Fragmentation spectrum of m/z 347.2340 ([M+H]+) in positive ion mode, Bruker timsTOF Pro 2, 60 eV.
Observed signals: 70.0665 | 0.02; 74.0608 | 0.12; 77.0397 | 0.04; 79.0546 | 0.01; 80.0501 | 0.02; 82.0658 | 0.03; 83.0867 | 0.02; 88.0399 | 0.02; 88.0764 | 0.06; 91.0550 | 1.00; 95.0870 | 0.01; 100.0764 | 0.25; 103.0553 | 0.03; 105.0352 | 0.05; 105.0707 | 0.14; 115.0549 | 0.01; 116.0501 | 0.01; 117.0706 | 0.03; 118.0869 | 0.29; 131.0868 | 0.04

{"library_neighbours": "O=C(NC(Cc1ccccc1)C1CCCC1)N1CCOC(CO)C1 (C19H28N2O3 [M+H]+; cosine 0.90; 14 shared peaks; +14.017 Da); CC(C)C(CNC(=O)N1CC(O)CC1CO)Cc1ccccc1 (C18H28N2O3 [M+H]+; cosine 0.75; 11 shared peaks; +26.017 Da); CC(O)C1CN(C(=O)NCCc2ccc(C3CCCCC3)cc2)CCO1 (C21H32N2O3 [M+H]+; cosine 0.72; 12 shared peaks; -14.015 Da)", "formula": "C20H30N2O3", "fragments": "118.0869 C5H12NO2+; 105.0707 C8H9+; 100.0764 C5H10NO+; 91.0550 C7H7+; 74.0608 C3H8NO+", "diagnostic_ions": "100.0764 = methylene-morpholinium; 77.0397 = phenyl", "groups": "alcohol; urea; benzene ring; morpholine", "name": "2-(hydroxymethyl)-N-[(1-phenylcycloheptyl)methyl]morpholine-4-carboxamide", "smiles": "O=C(NCC1(c2ccccc2)CCCCCC1)N1CCOC(CO)C1"}
